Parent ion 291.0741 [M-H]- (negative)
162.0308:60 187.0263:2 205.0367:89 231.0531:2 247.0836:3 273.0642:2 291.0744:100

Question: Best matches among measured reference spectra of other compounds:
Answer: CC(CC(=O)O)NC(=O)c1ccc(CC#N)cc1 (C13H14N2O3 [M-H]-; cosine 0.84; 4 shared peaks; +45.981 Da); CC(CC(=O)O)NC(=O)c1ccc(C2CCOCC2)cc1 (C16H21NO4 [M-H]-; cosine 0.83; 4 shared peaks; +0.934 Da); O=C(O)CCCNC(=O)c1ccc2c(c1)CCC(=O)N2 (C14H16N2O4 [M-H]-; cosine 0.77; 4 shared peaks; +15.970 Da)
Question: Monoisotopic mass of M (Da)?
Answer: 292.0808
Question: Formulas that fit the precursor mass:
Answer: C12H12N4O5 (+2.1 ppm), C8H18ClFN2O6 (-8.1 ppm), C17H18Cl2 (+9.7 ppm); 47 CHNOPSFCl formulas within 10 ppm
Question: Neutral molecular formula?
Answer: C12H12N4O5
Question: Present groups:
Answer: carboxylic acid; amide; nitro; benzene ring; pyrazole
Question: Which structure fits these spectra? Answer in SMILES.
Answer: CC(CC(=O)O)NC(=O)c1n[nH]c2ccc([N+](=O)[O-])cc12
Question: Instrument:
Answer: Bruker timsTOF Pro 2
Question: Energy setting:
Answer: 20 eV
